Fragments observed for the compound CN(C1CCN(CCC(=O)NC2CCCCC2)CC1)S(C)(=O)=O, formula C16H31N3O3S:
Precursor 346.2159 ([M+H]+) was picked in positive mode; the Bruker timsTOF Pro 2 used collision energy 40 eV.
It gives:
up to 5%: [98.097 [C6H12N+]]
5 to 30%: [96.081 [C6H10N+],125.108 [C7H13N2+],162.059 [C6H12NO2S+],207.098]
over 30%: [205.101]
Collision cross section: 193.5
